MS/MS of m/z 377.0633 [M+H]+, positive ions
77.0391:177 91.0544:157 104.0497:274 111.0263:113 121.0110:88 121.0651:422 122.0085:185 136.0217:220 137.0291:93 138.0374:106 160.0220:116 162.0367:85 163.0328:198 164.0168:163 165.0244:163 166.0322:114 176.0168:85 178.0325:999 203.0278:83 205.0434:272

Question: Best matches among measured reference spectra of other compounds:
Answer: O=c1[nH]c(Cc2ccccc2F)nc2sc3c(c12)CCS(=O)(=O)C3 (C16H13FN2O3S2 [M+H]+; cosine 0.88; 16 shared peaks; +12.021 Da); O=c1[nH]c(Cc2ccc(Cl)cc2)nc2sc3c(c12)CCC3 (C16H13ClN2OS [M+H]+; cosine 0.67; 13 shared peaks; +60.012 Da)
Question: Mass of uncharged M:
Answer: 376.0551
Question: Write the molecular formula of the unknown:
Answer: C17H16N2O4S2
Question: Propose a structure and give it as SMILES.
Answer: s1c2c(c3c(=O)[nH]c(Cc4cccc(OC)c4)nc13)CCS(=O)(=O)C2
Question: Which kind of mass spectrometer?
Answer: Bruker timsTOF Pro 2
Question: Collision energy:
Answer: 60 eV
Question: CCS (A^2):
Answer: 190.2
